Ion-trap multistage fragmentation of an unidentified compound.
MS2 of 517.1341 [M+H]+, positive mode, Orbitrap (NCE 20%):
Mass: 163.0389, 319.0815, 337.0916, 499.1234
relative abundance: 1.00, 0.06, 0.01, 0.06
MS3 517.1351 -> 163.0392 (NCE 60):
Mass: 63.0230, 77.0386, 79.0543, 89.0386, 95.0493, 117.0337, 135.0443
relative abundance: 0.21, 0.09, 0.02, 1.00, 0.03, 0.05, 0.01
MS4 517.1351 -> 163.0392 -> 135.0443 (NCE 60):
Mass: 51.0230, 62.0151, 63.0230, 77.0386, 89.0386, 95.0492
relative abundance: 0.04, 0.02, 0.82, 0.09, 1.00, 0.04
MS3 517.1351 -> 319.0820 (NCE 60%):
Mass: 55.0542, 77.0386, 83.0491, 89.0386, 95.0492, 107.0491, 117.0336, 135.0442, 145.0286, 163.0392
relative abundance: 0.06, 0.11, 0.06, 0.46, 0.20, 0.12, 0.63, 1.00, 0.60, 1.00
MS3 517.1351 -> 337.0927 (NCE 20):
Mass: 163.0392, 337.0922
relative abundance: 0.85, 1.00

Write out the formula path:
C25H25O12+ -(C16H18O9)-> C9H7O3+ -(CO)-> C8H7O2+
C25H25O12+ -(C9H10O5)-> C16H15O7+
C25H25O12+ -(C9H8O4)-> C16H17O8+
- Proposed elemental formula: C25H24O12
- Which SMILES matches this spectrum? O=C(C=Cc1ccc(O)c(O)c1)OC1CC(O)(C(=O)O)CC(OC(=O)C=Cc2ccc(O)c(O)c2)C1O
- Assigned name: Dicaffeoylquinic acid
- Organisms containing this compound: Ipomoea batatas, Solidago canadensis, Pyrus communis, Phagnalon rupestre, among others
